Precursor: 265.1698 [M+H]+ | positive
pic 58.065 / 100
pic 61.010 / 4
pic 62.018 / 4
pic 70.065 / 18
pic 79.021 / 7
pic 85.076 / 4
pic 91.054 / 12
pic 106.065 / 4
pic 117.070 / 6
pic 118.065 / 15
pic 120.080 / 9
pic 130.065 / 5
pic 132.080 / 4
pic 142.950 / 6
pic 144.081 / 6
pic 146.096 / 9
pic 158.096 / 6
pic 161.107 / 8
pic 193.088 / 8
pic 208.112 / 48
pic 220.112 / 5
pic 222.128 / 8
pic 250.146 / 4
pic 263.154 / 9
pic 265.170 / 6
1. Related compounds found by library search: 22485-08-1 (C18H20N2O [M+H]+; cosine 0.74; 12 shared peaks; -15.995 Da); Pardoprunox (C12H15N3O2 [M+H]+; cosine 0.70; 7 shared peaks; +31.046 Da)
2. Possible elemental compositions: C18H20N2 (-0.5 ppm), C10H24N4O2S (+2.0 ppm), C15H21FN2O (-4.8 ppm); 4 CHNOPSFCl formulas within 5 ppm
3. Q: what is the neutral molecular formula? C18H20N2
4. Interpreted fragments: 208.112 C15H14N+, 70.065 C4H8N+, 58.065 C3H8N+
5. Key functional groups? tertiary amine, aniline nitrogen, benzene ring, piperazine
6. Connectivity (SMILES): CN1CCN2c3ccccc3Cc3ccccc3C2C1
7. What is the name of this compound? mianserin
8. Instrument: Orbitrap ID-X
9. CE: NCE 45%
